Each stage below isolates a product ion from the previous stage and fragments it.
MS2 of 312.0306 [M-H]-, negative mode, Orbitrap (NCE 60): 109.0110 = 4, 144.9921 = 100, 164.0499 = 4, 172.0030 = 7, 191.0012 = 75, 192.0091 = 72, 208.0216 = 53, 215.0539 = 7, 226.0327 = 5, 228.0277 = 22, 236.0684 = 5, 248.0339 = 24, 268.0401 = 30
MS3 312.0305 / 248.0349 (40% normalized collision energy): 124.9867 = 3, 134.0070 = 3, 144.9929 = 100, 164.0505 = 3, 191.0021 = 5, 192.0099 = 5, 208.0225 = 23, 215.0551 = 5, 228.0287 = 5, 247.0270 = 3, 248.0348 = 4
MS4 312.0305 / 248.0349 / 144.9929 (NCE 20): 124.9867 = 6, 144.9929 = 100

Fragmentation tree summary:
C14H9F3NO2S-, minus CHFO2 gives C13H8F2NS-
Formula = C14H10F3NO2S
Smiles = c1(Sc2ccc(C(F)(F)F)cc2N)ccccc1C(=O)O
Name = 2-{[2-amino-4-(trifluoromethyl)phenyl]sulfanyl}benzoic acid
